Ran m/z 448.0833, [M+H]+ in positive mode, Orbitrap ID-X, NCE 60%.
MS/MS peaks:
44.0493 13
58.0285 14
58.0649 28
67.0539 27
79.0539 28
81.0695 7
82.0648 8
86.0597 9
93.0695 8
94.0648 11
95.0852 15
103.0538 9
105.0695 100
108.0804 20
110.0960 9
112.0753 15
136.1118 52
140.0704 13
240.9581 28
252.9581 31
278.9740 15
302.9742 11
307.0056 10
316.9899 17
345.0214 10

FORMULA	C18H21BrF3N3O2
SMILES	CC1OC2(CC3CCC(C2)N3c2ncc(C(F)(F)F)cc2Br)CN(C)C1=O
